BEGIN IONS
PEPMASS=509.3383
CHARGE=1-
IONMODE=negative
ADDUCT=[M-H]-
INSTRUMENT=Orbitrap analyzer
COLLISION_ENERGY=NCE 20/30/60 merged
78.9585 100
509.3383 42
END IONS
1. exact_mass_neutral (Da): 510.3474
2. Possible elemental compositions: C26H49F3N2O2S (-2.2 ppm), C32H47FN2S (+2.3 ppm), C31H49ClF2O (+3.1 ppm), C29H51O5P (-3.6 ppm), C25H51ClN2O6 (+3.9 ppm); 42 CHNOPSFCl formulas within 5 ppm
3. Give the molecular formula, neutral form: C29H51O5P
4. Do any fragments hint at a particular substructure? 78.9585 = metaphosphate
5. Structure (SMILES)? Cc1c(C)c2c(c(C)c1OP(=O)(O)O)CCC(C)(CCCC(C)CCCC(C)CCCC(C)C)O2
6. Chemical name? alpha-Tocopherol phosphate
